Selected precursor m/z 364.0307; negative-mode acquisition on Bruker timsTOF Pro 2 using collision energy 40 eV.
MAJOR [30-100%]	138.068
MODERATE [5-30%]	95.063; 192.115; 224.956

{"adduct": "[M-H]-", "formula": "C15H16BrN3O3", "groups": "carboxylic acid; amide; benzene ring; pyrazole; aryl bromide", "smiles": "C(C(=O)O)C(NC(=O)c1cc(C)nn1C)c1cccc(Br)c1", "name": "(3R)-3-(3-bromophenyl)-3-[(1,3-dimethyl-1H-pyrazol-5-yl)formamido]propanoic acid"}
